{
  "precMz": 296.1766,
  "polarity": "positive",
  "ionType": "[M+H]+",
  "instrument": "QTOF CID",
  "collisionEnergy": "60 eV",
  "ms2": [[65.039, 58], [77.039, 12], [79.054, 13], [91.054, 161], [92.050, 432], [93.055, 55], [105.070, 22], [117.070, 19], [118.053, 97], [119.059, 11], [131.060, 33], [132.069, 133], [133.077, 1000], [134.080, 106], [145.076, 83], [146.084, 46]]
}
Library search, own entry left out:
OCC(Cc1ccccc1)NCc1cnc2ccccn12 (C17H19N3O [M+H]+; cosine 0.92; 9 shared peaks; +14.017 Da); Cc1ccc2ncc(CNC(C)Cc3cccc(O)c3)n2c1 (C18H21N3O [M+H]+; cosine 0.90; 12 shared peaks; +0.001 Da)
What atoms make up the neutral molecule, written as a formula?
C18H21N3O
What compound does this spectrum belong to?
(2R)-2-[({8-methylimidazo[1,2-a]pyridin-3-yl}methyl)amino]-3-phenylpropan-1-ol
Structure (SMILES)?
Cc1cccn2c(CNC(CO)Cc3ccccc3)cnc12
